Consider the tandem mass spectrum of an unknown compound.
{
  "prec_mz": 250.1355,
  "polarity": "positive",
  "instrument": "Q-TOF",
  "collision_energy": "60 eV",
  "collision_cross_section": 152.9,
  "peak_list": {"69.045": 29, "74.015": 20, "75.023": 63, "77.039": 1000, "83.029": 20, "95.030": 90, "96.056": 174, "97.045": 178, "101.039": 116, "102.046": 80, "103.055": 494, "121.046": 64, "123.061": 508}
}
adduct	[M+H]+
formula	C13H16FN3O
smiles	Cc1cccc(F)c1CNc1ccn(CCO)n1
